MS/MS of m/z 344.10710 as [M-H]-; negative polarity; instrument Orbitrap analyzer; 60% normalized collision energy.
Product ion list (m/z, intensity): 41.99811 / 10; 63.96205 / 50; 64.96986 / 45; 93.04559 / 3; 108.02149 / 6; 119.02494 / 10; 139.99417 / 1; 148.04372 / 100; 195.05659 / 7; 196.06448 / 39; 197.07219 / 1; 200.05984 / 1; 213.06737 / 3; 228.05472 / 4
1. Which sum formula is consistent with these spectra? C17H19N3O3S
2. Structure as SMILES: O=C(Nc1cccnc1)c1cccc(S(=O)(=O)N2CCCCC2)c1
